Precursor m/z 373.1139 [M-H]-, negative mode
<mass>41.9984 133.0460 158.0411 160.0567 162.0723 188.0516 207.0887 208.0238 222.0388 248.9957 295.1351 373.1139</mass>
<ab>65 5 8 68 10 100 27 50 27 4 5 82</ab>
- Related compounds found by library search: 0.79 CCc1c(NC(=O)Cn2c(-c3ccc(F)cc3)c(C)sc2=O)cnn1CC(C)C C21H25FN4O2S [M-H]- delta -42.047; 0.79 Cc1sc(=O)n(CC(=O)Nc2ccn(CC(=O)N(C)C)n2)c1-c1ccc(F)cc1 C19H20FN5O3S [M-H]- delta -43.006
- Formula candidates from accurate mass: C18H19FN4O2S (-0.3 ppm), C13H14N10O4 (+3.3 ppm), C16H24FN2O3PS (-4.7 ppm); 58 CHNOPSFCl formulas within 5 ppm
- Chemical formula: C18H19FN4O2S
- Give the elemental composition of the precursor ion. C18H18FN4O2S-
- Top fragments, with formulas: 208.0238 C10H7FNOS-; 41.9984 CNO-
- Functional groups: amide, benzene ring, pyrazole, thiazole, aryl fluoride
- SMILES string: CCc1nn(C)cc1NC(=O)Cn1c(-c2ccc(F)cc2)c(C)sc1=O
- Instrument: Orbitrap ID-X, MSn scans merged into one pseudo-MS2
- Which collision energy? merged NCE 20/30/40/60
